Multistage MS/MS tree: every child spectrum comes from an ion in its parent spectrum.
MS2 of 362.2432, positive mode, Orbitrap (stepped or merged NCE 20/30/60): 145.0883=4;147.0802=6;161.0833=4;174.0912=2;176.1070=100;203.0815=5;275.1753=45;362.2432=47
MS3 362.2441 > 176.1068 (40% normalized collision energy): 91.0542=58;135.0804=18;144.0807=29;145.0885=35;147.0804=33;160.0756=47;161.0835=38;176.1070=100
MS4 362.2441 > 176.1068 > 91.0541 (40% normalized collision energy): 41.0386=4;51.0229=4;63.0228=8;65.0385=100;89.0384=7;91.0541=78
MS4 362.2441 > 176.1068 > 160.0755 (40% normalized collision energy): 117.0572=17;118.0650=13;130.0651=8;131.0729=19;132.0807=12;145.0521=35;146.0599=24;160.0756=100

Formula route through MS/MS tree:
C20H32N3O3+ -(C9H18N2O2)-> C11H14NO+ -(C4H7NO)-> C7H7+
C20H32N3O3+ -(C9H18N2O2)-> C11H14NO+ -(CH4)-> C10H10NO+
1. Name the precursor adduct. [M+H]+
2. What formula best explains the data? C20H31N3O3
3. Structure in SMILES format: COc1cccc2c1CCN(CC(=O)NCC(C)(C)N1CCOCC1)C2
